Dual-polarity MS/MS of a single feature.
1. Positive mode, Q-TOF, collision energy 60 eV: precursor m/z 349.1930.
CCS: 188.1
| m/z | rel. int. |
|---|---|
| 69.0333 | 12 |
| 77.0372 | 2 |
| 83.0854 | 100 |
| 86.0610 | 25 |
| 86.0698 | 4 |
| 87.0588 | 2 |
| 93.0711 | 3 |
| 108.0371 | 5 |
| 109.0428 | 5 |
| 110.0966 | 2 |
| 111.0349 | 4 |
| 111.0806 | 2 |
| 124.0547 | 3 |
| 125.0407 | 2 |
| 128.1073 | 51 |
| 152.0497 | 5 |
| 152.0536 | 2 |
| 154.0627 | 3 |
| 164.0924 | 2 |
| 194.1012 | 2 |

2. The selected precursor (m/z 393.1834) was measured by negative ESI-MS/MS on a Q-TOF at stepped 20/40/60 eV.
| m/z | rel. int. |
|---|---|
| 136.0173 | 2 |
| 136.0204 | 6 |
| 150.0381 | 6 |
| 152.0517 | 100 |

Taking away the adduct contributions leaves 348.1857 from 349.1930 as [M+H]+, 348.1852 from 393.1834 as [M+HCOO]-.
{"formula": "C19H25FN2O3", "fragments": "from the [M+H]+ precursor, 128.1073 C7H14NO+; 108.0371 C7H5F+; 86.0610 C4H8NO+; 83.0854 C6H11+; 69.0333 C4H5O+", "smiles": "CC(CC(=O)N1CCOc2ccc(F)cc21)NC(=O)C1CCCCC1"}
